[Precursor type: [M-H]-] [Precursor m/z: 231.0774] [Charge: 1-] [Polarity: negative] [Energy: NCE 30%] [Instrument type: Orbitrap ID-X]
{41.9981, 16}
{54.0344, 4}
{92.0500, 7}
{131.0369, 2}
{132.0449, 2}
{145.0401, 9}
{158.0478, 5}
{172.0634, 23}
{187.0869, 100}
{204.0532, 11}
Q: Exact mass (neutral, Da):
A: 232.0848
Q: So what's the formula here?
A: C12H12N2O3
Q: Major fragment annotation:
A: 187.0869 C11H11N2O-; 172.0634 C10H8N2O-; 41.9981 CNO-
Q: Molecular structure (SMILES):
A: Cn1c(CCC(=O)O)nc(=O)c2ccccc21
